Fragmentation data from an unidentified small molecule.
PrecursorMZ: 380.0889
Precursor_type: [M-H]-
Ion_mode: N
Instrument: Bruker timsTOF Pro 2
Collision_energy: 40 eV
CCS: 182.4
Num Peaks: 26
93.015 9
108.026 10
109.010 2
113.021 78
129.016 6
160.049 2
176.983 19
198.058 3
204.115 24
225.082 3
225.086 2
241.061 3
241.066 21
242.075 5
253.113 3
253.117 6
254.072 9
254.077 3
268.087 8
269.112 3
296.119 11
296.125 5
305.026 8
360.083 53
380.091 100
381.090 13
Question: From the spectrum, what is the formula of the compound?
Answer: C17H17F2N3O3S
Question: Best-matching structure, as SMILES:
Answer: NC(=O)c1ccc(N2CCCC2)c(NS(=O)(=O)c2ccc(F)cc2F)c1
